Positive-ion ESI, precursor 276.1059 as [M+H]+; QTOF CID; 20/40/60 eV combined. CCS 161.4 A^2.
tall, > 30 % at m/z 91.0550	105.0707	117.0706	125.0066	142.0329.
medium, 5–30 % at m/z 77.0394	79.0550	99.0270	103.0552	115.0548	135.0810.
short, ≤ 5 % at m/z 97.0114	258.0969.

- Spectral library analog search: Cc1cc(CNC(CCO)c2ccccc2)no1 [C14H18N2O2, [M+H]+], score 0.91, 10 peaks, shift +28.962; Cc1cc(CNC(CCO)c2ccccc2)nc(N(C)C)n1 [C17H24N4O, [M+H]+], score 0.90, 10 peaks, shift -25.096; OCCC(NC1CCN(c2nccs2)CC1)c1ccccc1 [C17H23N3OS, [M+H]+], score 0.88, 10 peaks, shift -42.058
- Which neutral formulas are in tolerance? C12H18FNO3S (-1.9 ppm), C15H17NO2S (+2.3 ppm), C12H16ClF2N3 (-5.3 ppm), C8H17F3N3O2P (-8.8 ppm); 25 CHNOPSFCl formulas within 10 ppm
- Neutral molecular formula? C15H17NO2S
- Major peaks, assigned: 142.0329 C6H8NOS+; 105.0707 C8H9+; 91.0550 C7H7+
- In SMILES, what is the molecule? Cc1cscc1C(=O)NC(CCO)c1ccccc1
- Name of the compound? N-(3-hydroxy-1-phenylpropyl)-4-methylthiophene-3-carboxamide
